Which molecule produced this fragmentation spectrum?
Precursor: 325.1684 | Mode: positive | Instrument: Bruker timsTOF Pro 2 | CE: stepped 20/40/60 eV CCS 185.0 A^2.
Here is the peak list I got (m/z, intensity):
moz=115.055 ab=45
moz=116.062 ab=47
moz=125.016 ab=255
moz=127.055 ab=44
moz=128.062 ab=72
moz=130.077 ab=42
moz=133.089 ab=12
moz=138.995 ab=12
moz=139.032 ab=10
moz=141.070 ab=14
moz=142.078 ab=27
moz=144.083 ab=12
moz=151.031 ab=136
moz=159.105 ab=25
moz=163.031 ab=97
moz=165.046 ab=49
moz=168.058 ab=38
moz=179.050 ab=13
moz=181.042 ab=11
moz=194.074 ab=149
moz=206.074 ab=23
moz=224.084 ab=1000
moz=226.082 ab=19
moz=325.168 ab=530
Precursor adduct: [M+H]+
Proposed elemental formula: C17H25ClN2O2
Structure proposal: c1(C2CN(CCC(=O)NC(C)C)CC2CO)ccc(Cl)cc1
